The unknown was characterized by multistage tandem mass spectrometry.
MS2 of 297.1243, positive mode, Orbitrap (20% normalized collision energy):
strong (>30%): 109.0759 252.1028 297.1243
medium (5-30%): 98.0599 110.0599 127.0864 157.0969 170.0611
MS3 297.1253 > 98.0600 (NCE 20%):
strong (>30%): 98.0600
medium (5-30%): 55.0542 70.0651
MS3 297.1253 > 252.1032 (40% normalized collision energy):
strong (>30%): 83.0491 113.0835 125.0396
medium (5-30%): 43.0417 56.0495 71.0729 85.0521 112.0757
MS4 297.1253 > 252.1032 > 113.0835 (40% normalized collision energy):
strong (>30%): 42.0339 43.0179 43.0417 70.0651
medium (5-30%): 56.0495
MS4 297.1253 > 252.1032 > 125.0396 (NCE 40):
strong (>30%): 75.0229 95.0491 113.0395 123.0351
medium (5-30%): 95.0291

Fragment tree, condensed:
C14H18FN2O4+ -(C9H10FNO3)-> C5H8NO+
C14H18FN2O4+ -(CH3NO)-> C13H15FNO3+ -(C7H4FO2)-> C6H11NO+
C14H18FN2O4+ -(CH3NO)-> C13H15FNO3+ -(C6H9NO2)-> C7H6FO+
1. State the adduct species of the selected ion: [M+H]+
2. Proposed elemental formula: C14H17FN2O4
3. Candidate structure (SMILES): NC(=O)C1(O)CCN(C(=O)COc2ccccc2F)CC1
